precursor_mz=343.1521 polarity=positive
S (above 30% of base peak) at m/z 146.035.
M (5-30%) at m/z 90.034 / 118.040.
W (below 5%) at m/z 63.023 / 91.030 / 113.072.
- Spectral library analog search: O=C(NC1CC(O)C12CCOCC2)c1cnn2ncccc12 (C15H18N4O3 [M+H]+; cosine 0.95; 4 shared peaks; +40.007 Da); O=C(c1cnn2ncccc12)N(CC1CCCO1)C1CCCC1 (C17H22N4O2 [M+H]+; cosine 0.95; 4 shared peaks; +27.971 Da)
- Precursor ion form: [M+H]+
- Molecular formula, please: C16H18N6O3
- Calculated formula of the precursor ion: C16H19N6O3+
- For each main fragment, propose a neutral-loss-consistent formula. 146.035 C7H4N3O+, 118.040 C6H4N3+
- Top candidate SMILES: CCn1cc(OC2COCC2NC(=O)c2cnn3ncccc23)cn1
- Name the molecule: N-[(3S,4S)-4-[(1-ethyl-1H-pyrazol-4-yl)oxy]oxolan-3-yl]pyrazolo[1,5-b]pyridazine-3-carboxamide
- Instrument: Bruker timsTOF Pro 2
- Energy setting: 60 eV
- CCS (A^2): 178.7
